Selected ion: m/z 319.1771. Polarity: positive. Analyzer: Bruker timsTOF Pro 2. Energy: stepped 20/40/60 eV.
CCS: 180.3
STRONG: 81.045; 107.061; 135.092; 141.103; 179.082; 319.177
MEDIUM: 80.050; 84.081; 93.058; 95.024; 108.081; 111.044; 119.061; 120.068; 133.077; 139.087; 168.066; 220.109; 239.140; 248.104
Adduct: [M+H]+
Neutral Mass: 318.1692
Precursor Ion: C16H23N4O3+
Fragments: 239.140 C12H19N2O3+, 179.082 C9H11N2O2+, 141.103 C7H13N2O+, 135.092 C8H11N2+, 119.061 C7H7N2+, 107.061 C6H7N2+, 81.045 C4H5N2+, 80.050 C5H6N+
Formula: C16H22N4O3
Rdbe: 8
Groups: amide, lactam, pyrazole
Smiles: O=C1CN(C(=O)C2CCCOC2c2cn[nH]c2)CN1CC1CC1
